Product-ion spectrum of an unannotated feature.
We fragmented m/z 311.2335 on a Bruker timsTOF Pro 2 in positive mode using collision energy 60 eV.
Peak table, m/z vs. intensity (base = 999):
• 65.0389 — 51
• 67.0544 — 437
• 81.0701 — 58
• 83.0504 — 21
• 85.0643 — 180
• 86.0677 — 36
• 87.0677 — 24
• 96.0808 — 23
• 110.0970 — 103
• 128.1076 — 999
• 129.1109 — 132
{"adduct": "[M+H]+", "neutral_mass": "310.2256", "precursor_ion": "C17H31N2O3+", "formula": "C17H30N2O3", "rdbe": "4", "groups": "amide, alcohol, tertiary amine, piperidine", "smiles": "CN(CC(=O)N1CCCC2C(O)C(C)(C)C21)C1CCCC1O"}
